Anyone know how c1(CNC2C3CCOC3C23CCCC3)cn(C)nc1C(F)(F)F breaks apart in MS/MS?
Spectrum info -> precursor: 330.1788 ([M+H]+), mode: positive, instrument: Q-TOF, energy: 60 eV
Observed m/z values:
[68.995,2.4]
[77.039,3.3]
[79.055,6.0]
[81.071,2.7]
[83.049,4.6]
[91.055,3.6]
[105.070,2.6]
[110.022,6.5]
[113.052,2.5]
[134.022,5.6]
[163.049,100.0]
